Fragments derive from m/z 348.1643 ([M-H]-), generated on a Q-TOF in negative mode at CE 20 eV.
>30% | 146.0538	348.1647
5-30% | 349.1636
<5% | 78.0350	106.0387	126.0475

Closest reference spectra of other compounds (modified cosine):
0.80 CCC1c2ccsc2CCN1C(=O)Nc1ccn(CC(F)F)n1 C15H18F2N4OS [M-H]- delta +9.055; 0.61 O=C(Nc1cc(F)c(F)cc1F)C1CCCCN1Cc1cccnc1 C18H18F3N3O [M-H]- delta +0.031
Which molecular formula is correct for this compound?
C17H21F2N5O
Assign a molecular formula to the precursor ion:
C17H20F2N5O-
Assign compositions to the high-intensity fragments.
146.0538 C5H6F2N3-
What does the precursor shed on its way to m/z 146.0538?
C12H14N2O
Structure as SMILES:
O=C(Nc1cnn(CC(F)F)c1)NC1CCCN(c2ccccc2)C1
Record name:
3-[1-(2,2-difluoroethyl)-1H-pyrazol-4-yl]-1-(1-phenylpiperidin-3-yl)urea
